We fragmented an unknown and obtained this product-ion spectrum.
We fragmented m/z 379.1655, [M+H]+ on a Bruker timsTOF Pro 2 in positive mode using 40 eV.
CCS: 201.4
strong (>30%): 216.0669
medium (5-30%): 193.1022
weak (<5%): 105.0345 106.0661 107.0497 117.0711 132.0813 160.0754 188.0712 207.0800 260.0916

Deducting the [M+H]+ adduct from the precursor gives 379.1655 - 1.0073 = 378.1582 Da.
With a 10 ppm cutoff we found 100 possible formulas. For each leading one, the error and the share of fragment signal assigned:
C22H22N2O4 +0.7 ppm, 100%
C15H22N8O2S -1.1 ppm, 100%
C19H23FN2O5 -2.3 ppm, 100%
C16H23N6O3P +3.4 ppm, 100%
Tied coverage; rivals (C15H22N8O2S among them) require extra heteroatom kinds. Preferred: C22H22N2O4, +0.7 ppm, RDBE 13.
Formulas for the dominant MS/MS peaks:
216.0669 C12H10NO3+, loss of C10H13NO
188.0712 C11H10NO2+, loss of C11H13NO2
107.0497 C7H7O+, loss of C15H16N2O3
105.0345 C7H5O+, loss of C15H18N2O3; benzoyl
Final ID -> O=C(c1ccc(CN2C(=O)CCC2=O)cc1)N1CCOC(c2ccccc2)C1 | C22H22N2O4
